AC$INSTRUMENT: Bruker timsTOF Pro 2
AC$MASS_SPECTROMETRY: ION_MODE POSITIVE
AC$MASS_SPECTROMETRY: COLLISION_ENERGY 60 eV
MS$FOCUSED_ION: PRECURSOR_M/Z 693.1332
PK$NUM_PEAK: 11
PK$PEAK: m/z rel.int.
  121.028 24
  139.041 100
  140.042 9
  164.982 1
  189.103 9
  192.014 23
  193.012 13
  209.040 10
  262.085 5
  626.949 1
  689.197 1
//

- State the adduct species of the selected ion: [2M+H]+
- What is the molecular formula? C16H14N2O5S
- SMILES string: Cc1oc(CNC(=O)c2ccc3c(c2)NC(=O)CS3)cc1C(=O)O
